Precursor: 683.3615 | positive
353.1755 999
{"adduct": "[2M+Na]+", "formula": "C18H23FN4O", "instrument": "Bruker timsTOF Pro 2", "collision_energy": "20 eV", "ccs": "260.8"}
